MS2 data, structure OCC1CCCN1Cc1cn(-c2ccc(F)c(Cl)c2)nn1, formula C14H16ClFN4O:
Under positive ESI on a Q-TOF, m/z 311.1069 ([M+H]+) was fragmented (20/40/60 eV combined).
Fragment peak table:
84.0809 155 C5H10N+
114.0921 999 C6H12NO+
126.0345 215
146.0407 243
147.0486 282
157.1341 172
182.0173 440
311.1075 415 C14H17ClFN4O+
CCS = 174.9
